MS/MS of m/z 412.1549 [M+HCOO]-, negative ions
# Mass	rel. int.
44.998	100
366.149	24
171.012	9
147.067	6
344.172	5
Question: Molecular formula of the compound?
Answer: C17H25N3O4S
Question: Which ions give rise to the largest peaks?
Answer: 366.149 C17H24N3O4S-; 171.012 C7H7O3S-
Question: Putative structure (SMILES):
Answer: c1cc(S(=O)(=O)N2CC(NC(=O)N3CCC(C)CC3)C2)ccc1OC
Question: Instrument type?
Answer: Orbitrap ID-X
Question: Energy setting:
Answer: NCE 15/20/60 merged
